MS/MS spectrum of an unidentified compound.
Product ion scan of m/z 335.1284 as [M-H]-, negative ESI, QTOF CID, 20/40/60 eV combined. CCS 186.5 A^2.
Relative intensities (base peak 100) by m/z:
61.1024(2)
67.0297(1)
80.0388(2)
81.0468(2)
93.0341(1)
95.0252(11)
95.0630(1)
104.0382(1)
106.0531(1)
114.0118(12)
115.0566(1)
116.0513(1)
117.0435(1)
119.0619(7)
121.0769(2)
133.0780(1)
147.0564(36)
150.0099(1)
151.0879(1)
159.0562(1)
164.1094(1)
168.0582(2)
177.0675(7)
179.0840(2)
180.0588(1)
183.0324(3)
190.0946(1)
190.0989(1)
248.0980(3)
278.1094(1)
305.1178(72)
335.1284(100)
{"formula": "C16H21ClN4O2", "smiles": "CN(Cc1cc(Cl)cn1C)C(=O)C1CCCOC1c1ccn[nH]1"}
